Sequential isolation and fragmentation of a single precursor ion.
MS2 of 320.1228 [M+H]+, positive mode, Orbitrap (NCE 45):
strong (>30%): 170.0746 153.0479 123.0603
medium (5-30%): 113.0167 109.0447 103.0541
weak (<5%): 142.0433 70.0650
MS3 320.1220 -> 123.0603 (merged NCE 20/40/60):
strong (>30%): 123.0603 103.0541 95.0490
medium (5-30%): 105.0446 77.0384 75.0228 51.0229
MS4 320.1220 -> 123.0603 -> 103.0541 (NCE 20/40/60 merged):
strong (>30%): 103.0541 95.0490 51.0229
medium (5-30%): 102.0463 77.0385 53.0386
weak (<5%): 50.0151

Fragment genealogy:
C16H19FN3OS+ -(C8H11N3OS)-> C8H8F+ -(FH)-> C8H7+
Question: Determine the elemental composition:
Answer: C16H18FN3OS
Question: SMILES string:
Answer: C1C(NC(=O)CCc2ccccc2F)CCN1c1nccs1
